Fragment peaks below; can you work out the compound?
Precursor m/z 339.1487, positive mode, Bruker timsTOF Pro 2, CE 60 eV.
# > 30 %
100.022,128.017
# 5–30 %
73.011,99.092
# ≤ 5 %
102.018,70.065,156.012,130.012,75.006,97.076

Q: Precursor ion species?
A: [M+H]+
Q: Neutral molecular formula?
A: C15H22N4O3S
Q: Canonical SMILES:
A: Cc1csc(=O)n1CC(=O)N1CCN(CC(=O)NC2CC2)CC1
